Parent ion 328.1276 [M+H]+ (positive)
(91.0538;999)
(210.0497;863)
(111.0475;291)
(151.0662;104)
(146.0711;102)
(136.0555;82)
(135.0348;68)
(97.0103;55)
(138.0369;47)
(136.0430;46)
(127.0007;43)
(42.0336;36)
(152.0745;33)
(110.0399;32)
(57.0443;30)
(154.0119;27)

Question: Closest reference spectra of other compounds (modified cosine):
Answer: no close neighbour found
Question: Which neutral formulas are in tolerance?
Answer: C10H14FN9O3 (-0.1 ppm), C11H26N3O2PS2 (-0.3 ppm), C18H18FN3S (-0.7 ppm), C10H22N3O7P (+2.4 ppm), C20H19ClFN (+4.0 ppm); 29 CHNOPSFCl formulas within 5 ppm
Question: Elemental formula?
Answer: C18H18FN3S
Question: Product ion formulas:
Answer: 210.0497 C9H9FN3S+; 91.0538 C7H7+
Question: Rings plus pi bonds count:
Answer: 11
Question: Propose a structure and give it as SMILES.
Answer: Cc1nnc(SCCCc2ccccc2)n1-c1ccc(F)cc1
Question: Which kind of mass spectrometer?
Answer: Orbitrap ID-X
Question: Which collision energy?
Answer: NCE 60%
